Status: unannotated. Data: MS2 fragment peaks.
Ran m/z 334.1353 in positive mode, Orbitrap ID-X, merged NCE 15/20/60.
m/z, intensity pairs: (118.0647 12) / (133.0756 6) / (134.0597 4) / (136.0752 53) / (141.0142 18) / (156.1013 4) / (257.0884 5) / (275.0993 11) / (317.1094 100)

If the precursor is [M+NH4]+, then M = 334.1353 - 18.0338 = 316.1015 Da.
formula_candidates=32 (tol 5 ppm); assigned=C17H14F2N2O2; error=-2.7 ppm; rdbe=11
Taking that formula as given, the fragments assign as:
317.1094 C17H15F2N2O2+, loss of ammonia from the adduct (H3N)
275.0993 C15H13F2N2O+, loss of C2H5NO
257.0884 C15H11F2N2+, loss of C2H7NO2
141.0142 C7H3F2O+, loss of C10H15N3O
134.0597 C8H8NO+, loss of C9H10F2N2O
133.0756 C8H9N2+, loss of C9H9F2NO2
118.0647 C8H8N+, loss of C9H10F2N2O2
Which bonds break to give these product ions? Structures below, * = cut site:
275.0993 *N1CCc2ccc(NC(=O)c3c(F)cccc3F)cc21
141.0142 *C(=O)c1c(F)cccc1F
133.0756 *Nc1ccc2c(c1)N(*)CC2
118.0647 *c1ccc2c(c1)N(*)CC2
Spectrum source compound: CC(=O)N1CCc2ccc(NC(=O)c3c(F)cccc3F)cc21, C17H14F2N2O2.
